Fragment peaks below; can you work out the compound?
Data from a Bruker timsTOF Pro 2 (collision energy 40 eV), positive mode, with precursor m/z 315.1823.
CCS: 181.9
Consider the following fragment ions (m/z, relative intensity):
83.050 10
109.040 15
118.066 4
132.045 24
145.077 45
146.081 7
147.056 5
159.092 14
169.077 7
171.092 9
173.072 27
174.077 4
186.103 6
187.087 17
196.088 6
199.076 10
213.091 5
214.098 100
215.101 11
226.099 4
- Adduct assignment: [M+H]+
- Which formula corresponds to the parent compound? C17H22N4O2
- Resolved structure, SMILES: Cc1cc(C(=O)Nc2cccc(CN)c2)n(C2CCOCC2)n1
- Molecule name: N-[3-(aminomethyl)phenyl]-3-methyl-1-(oxan-4-yl)-1H-pyrazole-5-carboxamide
